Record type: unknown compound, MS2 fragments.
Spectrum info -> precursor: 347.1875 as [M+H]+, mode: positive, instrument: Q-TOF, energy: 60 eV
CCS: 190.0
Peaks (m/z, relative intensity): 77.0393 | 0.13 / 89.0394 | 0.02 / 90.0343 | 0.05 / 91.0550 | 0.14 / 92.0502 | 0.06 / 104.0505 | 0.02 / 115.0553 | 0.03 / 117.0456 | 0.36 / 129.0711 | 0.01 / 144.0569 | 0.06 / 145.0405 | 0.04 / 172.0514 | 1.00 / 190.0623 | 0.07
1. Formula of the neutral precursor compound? C21H22N4O
2. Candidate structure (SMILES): O=C(c1ncn(-c2ccccc2)n1)N1CCC(Cc2ccccc2)CC1
